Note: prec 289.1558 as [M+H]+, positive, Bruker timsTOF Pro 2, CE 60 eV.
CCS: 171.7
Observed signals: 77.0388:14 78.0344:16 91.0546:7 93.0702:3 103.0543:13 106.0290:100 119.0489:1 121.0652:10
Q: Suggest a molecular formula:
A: C16H20N2O3
Q: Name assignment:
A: methyl 4-({[1-(3-hydroxyphenyl)ethyl](methyl)amino}methyl)-1H-pyrrole-2-carboxylate
Q: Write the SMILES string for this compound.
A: c1ccc(C(C)N(C)Cc2c[nH]c(C(=O)OC)c2)cc1O
